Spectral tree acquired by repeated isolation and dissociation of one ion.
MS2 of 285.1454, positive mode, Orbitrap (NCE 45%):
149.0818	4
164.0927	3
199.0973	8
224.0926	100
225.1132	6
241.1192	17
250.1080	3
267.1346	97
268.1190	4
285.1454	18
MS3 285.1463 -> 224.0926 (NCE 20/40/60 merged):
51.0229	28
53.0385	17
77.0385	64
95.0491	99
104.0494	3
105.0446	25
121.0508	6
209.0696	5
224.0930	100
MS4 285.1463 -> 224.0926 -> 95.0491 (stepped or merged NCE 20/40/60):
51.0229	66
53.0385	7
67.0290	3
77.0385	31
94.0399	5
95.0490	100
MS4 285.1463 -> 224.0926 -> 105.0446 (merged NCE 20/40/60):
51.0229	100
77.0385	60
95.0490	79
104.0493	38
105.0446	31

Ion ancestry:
C14H17N6O+ -(C2H7NO)-> C12H10N5+
adduct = [M+H]+
formula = C14H16N6O
smiles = Cn1ncc2c(Nc3ccccc3)nc(NCCO)nc21
name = 2-((1-methyl-4-(phenylamino)-1H-pyrazolo(3,4-d)pyrimidin-6-yl)amino)ethanol
